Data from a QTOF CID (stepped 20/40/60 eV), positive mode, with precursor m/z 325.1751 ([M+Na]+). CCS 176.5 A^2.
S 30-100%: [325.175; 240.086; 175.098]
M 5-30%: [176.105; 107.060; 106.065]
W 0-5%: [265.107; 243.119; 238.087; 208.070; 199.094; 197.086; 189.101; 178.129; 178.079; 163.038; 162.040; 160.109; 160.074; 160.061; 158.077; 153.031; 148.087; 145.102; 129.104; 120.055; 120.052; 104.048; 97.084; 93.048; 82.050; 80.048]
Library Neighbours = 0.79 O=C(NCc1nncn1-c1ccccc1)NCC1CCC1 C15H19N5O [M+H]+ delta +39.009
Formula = C15H22N6O
Neutral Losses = C5H11N (piperidine) to 240.086
Groups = urea, piperidine, imidazole
Smiles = c1(C(NC(=O)N2CCCCC2)c2nccn2C)nccn1C
Name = N-[bis(1-methyl-1H-imidazol-2-yl)methyl]piperidine-1-carboxamide
